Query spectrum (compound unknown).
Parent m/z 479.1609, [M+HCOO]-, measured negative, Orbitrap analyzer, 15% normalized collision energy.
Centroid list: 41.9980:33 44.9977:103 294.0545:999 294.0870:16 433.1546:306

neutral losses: CH2O2 (formic acid from the adduct) to 433.1546
formula: C20H26N4O5S
smiles: CC1CCC(NC(=O)c2nnc(-c3ccc(S(=O)(=O)N4CCOCC4)cc3)o2)CC1
name: N-(4-METHYLCYCLOHEXYL)-5-[4-(MORPHOLINE-4-SULFONYL)PHENYL]-1,3,4-OXADIAZOLE-2-CARBOXAMIDE
